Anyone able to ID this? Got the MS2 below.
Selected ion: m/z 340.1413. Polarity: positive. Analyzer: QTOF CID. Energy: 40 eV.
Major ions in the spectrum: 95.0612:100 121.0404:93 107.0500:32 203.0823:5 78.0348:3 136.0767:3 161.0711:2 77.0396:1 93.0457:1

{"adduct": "[M+H]+", "formula": "C17H17N5O3", "smiles": "COc1ccccc1C(NC(=O)Nc1ccncc1)c1noc(C)n1"}
